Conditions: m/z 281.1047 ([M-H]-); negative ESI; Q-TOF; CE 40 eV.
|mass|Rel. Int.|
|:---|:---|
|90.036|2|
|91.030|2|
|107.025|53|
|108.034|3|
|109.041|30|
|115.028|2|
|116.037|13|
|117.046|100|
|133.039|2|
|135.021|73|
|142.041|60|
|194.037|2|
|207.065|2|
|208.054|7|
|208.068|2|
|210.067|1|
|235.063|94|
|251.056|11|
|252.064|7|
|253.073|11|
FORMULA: C15H14N4O2
SMILES: CCOc1ncccc1NC(=O)c1cccc2cn[nH]c12
NAME: N-(2-ethoxypyridin-3-yl)-1H-indazole-7-carboxamide
